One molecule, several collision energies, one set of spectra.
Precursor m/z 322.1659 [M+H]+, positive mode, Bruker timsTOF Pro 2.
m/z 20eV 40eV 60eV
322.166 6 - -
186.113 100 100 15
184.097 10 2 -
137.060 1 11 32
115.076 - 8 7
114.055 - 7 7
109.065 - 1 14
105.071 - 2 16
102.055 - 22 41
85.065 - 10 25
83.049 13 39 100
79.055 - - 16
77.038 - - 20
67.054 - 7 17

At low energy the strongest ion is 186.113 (C9H16NO3+), but at high energy 83.049 (C5H7O+) outgrows it.
Q: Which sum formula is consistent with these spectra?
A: C17H23NO5
Q: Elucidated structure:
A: COc1ccc2c(c1)OCCN(C(=O)COCC1CCOC1)C2
